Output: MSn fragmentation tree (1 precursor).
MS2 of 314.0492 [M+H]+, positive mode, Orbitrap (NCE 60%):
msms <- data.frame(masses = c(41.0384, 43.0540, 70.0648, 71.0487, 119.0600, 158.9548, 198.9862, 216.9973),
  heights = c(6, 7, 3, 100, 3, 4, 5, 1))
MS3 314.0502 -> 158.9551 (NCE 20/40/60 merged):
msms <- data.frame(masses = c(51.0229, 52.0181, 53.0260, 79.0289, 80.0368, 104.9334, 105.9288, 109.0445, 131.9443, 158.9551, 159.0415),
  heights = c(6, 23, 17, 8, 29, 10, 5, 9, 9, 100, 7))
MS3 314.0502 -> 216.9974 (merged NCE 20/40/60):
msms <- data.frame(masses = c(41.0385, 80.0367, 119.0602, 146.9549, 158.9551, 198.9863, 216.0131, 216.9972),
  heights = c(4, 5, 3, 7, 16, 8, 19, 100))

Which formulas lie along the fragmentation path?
C12H17BrN3O2+ -(C8H13NO2)-> C4H4BrN2+
Suggest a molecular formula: C12H16BrN3O2. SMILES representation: O=C(C1CCCO1)N1CC(Cn2cc(Br)cn2)C1.
